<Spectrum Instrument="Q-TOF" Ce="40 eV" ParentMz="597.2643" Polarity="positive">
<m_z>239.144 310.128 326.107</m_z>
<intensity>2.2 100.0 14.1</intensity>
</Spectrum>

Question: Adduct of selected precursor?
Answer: [2M+Na]+
Question: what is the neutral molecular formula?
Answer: C14H17N5O2
Question: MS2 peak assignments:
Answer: 310.128 C14H17N5NaO2+
